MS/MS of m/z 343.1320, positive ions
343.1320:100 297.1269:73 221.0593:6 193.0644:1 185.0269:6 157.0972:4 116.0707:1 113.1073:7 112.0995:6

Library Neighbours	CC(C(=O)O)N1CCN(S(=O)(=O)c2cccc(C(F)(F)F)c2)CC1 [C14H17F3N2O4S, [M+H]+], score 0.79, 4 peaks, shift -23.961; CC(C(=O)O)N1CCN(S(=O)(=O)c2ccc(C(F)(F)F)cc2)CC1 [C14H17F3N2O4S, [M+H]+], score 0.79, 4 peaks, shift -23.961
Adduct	[M+H]+
Formula	C15H22N2O5S
Fragments	297.1269 C14H21N2O3S+; 221.0593 C7H13N2O4S+; 185.0269 C8H9O3S+; 157.0972 C7H13N2O2+; 113.1073 C6H13N2+; 112.0995 C6H12N2+
Smiles	COc1ccc(S(=O)(=O)N2CCCN(CC(=O)O)CC2)cc1C
Instrument	Orbitrap ID-X
Collision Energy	20% (normalized)
